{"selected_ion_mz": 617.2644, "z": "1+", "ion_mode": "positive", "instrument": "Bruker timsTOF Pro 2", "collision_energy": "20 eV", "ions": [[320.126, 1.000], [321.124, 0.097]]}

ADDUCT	[2M+Na]+
NEUTRAL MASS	297.1365
FORMULA	C18H19NO3
PRECURSOR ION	C36H38N2NaO6+
FRAGMENTS	320.126 C18H19NNaO3+
